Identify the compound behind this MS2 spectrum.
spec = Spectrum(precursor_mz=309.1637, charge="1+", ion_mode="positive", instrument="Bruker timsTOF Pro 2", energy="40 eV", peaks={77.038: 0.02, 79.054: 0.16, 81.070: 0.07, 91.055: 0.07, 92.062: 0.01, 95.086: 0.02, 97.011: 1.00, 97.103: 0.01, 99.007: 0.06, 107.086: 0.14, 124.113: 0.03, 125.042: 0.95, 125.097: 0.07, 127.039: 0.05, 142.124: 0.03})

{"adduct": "[M+H]+", "neutral_mass": "308.1558", "precursor_ion": "C16H25N2O2S+", "fragments": "125.042 C7H9S+; 97.011 C5H5S+; 79.054 C6H7+", "formula": "C16H24N2O2S", "groups": "urea; thiophene", "smiles": "C1CC(NC(=O)NC(CC)c2cccs2)C2CCOC2C1"}
